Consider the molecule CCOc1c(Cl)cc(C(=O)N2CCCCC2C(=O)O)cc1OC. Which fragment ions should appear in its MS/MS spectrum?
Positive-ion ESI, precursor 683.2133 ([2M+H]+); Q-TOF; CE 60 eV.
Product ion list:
213.032 (100) C10H10ClO3+ / 185.001 (77) C8H6ClO3+
